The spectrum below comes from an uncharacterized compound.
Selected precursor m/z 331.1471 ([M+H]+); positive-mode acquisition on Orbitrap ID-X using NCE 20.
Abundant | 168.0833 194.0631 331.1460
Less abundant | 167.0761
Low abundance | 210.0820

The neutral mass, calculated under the [M+H]+ assumption, is 331.1471 - 1.0073 = 330.1398 Da.
Mass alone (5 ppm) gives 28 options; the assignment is C18H22N2O2S, error -1.1 ppm, RDBE 9.
Working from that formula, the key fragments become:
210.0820 C10H14N2OS+, loss of C8H9O
194.0631 C10H12NOS+, loss of C8H11NO
168.0833 C9H14NS+, loss of C9H9NO2
167.0761 C9H13NS+, loss of C9H10NO2
Substructures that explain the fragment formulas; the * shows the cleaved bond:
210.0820 *NC(=O)c1cc2c(s1)N(CC)CCC2
194.0631 *C(=O)c1cc2c(s1)N(CC)CCC2
168.0833 *c1cc2c(s1)N(CC)CCC2
167.0761 *c1cc2c(s1)N(CC)CCC2
Result: 7-ETHYL-N-[(3-METHOXYPHENYL)METHYL]-4H,5H,6H,7H-THIENO[2,3-B]PYRIDINE-2-CARBOXAMIDE | C18H22N2O2S | N1(CC)CCCc2cc(C(=O)NCc3cccc(OC)c3)sc21
